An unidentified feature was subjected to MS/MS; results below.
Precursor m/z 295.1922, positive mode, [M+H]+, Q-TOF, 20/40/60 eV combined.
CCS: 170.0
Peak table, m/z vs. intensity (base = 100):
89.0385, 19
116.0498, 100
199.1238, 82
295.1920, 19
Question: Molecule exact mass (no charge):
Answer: 294.1844
Question: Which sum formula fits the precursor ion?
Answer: C18H23N4+
Question: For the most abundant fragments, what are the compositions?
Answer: 199.1238 C13H15N2+, 116.0498 C8H6N+, 89.0385 C7H5+
Question: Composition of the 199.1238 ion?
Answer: C13H15N2+
Question: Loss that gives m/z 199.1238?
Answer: C5H8N2
Question: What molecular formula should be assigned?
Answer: C18H22N4
Question: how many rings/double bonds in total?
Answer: 10
Question: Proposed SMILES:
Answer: Cc1cc(C)n(CC2CCCN2Cc2cccc(C#N)c2)n1
